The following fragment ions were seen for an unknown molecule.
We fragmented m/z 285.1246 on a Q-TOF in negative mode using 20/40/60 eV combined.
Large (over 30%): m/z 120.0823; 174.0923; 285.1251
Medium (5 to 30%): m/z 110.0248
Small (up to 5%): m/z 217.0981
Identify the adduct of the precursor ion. [M-H]-
What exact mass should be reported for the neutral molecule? 286.1317
Annotated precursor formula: C16H17N2O3-
What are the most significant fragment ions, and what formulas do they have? 174.0923 C11H12NO-, 120.0823 C8H10N-, 110.0248 C5H4NO2-
Fragment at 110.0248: C5H4NO2-
Determine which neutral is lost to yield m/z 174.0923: C5H5NO2
Which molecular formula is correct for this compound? C16H18N2O3
Ring/double-bond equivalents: 9
Functional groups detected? amide, benzene ring, furan
Assigned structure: Cc1cc(C)cc(NC(=O)CCNC(=O)c2ccco2)c1
